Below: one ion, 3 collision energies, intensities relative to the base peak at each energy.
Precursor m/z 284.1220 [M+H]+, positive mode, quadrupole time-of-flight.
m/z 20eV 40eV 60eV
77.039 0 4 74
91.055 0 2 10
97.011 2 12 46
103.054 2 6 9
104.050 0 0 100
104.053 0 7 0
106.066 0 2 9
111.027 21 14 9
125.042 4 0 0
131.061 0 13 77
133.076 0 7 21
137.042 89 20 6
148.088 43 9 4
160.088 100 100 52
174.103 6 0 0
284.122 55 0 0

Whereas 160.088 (C9H10N3+) is the most intense fragment under gentle conditions, 104.050 (C7H6N+) prevails under harsh ones.
{"fragments": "160.088 C9H10N3+, 148.088 C8H10N3+, 137.042 C8H9S+, 133.076 C8H9N2+, 131.061 C8H7N2+, 111.027 C6H7S+, 104.050 C7H6N+, 97.011 C5H5S+", "formula": "C16H17N3S", "smiles": "Cc1cc(C)c(C#N)c(N2CCc3sccc3C2C)n1"}
